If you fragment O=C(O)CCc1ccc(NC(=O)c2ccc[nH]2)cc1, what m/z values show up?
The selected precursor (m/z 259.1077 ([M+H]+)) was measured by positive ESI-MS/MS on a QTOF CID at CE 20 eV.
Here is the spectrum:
259.108, 24 C14H15N2O3+ | 241.097, 7 C14H13N2O2+ | 199.087, 52 C12H11N2O+ | 192.066, 5 C10H10NO3+ | 166.086, 4 C9H12NO2+ | 148.077, 11 C9H10NO+ | 122.062, 2 C7H8NO+ | 120.081, 3 C8H10N+ | 106.066, 100 C7H8N+ | 94.029, 13 C5H4NO+ | 68.050, 3 C4H6N+
